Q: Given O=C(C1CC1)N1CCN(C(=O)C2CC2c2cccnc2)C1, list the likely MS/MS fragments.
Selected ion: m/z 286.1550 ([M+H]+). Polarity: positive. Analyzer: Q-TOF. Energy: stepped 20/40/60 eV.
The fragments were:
<pre>
69.033;85 [C4H5O+]
91.055;407 [C7H7+]
112.076;298 [C6H10NO+]
117.057;395 [C8H7N+]
118.066;1000 [C8H8N+]
123.092;141 [C7H11N2+]
141.103;325 [C7H13N2O+]
146.061;974 [C9H8NO+]
189.103;267 [C11H13N2O+]
200.118;123 [C12H14N3+]
218.130;765 [C12H16N3O+]
286.155;502 [C16H20N3O2+]
</pre>
CCS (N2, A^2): 167.3
